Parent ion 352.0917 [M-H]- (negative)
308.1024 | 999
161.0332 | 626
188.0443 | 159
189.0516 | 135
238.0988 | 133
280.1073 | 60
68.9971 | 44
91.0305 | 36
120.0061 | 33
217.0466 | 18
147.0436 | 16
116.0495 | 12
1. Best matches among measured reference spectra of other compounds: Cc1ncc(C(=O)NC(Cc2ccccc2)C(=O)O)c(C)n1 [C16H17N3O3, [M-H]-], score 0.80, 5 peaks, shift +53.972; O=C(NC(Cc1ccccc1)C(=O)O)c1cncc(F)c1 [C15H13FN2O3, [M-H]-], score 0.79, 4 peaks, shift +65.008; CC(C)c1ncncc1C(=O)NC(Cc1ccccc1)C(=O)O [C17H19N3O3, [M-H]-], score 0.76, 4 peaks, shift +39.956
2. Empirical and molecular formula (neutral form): C16H14F3N3O3
3. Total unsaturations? 10
4. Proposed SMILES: c1(C(=O)NC(Cc2ccccc2)C(=O)O)cc(C)nc(C(F)(F)F)n1
5. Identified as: (2R)-2-{[6-methyl-2-(trifluoromethyl)pyrimidin-4-yl]formamido}-3-phenylpropanoic acid
6. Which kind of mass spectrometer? Bruker timsTOF Pro 2
7. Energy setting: stepped 20/40/60 eV
8. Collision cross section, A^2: 180.9
